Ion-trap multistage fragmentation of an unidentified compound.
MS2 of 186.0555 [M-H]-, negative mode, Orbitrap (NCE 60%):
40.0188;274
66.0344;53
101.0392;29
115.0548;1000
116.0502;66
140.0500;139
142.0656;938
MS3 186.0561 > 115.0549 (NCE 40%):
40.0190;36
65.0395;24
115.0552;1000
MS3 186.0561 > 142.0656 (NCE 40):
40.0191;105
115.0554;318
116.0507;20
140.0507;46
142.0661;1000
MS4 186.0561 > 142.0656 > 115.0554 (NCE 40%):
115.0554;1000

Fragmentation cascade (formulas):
C11H8NO2- -(CO2)-> C10H8N- -(CHN)-> C9H7-
formula	C11H9NO2
name	5-Phenyl-1H-pyrrole-2-carboxylic acid
smiles	O=C(O)c1ccc(-c2ccccc2)[nH]1
